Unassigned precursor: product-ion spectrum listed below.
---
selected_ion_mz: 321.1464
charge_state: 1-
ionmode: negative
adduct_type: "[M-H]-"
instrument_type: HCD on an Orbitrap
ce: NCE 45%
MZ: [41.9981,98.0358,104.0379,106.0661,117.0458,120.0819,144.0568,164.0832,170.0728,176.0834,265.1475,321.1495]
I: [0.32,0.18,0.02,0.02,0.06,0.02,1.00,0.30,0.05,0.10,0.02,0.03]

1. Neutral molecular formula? C17H18N6O
2. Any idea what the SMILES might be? O=c1[nH]nc(C2C(C3CC3)CCN2c2ncnc3ccccc23)[nH]1
